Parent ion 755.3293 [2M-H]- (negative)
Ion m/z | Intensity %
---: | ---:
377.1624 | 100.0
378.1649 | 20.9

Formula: C21H22N4O3
Fragments: 377.1624 C21H21N4O3-
Instrument: Bruker timsTOF Pro 2
Collision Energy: 20/40/60 eV combined
Ccs: 267.0
